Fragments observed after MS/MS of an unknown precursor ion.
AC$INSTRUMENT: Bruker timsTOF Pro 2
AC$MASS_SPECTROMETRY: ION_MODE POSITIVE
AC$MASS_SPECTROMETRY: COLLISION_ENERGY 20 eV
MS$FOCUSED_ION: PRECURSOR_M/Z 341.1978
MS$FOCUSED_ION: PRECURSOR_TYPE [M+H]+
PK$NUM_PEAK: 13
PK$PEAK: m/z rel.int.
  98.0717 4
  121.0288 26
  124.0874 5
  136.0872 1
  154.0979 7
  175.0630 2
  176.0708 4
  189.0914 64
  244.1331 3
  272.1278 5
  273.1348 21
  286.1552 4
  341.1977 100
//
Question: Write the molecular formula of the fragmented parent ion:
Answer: C19H25N4O2+
Question: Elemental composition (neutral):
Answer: C19H24N4O2
Question: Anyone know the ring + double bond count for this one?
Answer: 10
Question: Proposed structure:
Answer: CC(C)=CCOc1cccc(C(=O)N2CC(n3nc(C)nc3C)C2)c1
